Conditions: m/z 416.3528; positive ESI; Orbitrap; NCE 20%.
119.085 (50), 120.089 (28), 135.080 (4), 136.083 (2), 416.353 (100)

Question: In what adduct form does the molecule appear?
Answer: [M+H]+
Question: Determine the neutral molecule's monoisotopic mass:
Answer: 415.3450
Question: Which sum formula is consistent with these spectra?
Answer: C27H45NO2
Question: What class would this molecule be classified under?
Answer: Lipids and lipid-like molecules > Steroids and steroid derivatives > Steroidal alkaloids
Question: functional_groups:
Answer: alcohol, tertiary amine, piperidine
Question: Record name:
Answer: Hupehenine
Question: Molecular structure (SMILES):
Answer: CC1CCC2C(C)C3CCC4C(CC5C4CC(O)C4CC(O)CCC45C)C3CN2C1
Question: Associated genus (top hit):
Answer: Fritillaria
